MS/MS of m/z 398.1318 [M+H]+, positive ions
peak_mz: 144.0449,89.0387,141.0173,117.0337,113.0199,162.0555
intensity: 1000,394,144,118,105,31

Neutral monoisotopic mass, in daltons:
397.1238
Which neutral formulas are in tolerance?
C21H17F2N3O3 (+1.8 ppm), C19H14F3N7 (-4.4 ppm), C11H23F3N3O7P (+4.9 ppm); 151 CHNOPSFCl formulas within 10 ppm
Molecular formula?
C21H17F2N3O3
Can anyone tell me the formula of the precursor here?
C21H18F2N3O3+
What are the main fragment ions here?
144.0449 C9H6NO+, 113.0199 C6H3F2+
Structural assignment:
O=C(c1ccc(F)c(F)c1)N1CCN(C(=O)c2cc3ccccc3c(=O)[nH]2)CC1
Which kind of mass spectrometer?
Bruker timsTOF Pro 2
CE:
60 eV
CCS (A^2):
188.0
